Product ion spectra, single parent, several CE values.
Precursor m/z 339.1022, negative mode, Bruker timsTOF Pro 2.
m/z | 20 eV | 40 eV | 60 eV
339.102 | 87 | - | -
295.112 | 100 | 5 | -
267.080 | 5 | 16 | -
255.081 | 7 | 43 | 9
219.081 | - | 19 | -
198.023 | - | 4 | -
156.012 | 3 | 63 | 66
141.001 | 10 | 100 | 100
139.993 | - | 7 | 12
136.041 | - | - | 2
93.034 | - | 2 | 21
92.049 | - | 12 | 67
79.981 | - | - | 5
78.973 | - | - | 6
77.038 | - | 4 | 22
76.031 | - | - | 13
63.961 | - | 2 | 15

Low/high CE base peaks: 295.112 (C14H19N2O3S-) / 141.001 (C6H5O2S-).
Q: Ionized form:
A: [M-H]-
Q: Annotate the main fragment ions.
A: 295.112 C14H19N2O3S-; 267.080 C12H15N2O3S-; 255.081 C11H15N2O3S-; 219.081 C8H15N2O3S-; 156.012 C6H6NO2S-; 141.001 C6H5O2S-; 139.993 C6H4O2S-; 93.034 C6H5O-
Q: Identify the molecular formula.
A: C15H20N2O5S
Q: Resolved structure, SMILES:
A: O=C(O)c1ccc(S(=O)(=O)NCC2CN(C3CC3)CCO2)cc1
Q: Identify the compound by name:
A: 4-{[(4-cyclopropylmorpholin-2-yl)methyl]sulfamoyl}benzoic acid
